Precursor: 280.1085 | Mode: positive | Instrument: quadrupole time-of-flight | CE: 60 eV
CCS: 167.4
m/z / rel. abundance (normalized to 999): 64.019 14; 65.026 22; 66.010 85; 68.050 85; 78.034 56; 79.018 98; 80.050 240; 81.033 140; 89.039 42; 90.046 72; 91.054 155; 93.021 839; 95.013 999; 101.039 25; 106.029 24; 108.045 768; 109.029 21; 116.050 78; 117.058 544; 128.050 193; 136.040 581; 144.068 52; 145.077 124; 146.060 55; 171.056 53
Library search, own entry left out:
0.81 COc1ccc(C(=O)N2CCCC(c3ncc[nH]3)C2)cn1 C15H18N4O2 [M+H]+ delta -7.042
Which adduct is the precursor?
[M+H]+
Formulas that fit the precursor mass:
C16H13N3O2 (+1.6 ppm), C10H19Cl2N5 (-1.9 ppm), C13H17ClF3N (+3.8 ppm), C10H18ClN3O4 (+9.5 ppm); 24 CHNOPSFCl formulas within 10 ppm
Give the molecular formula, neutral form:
C16H13N3O2
What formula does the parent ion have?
C16H14N3O2+
Inferred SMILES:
c1ncc(NC(=O)c2ccc(OC)nc2)c2ccccc12
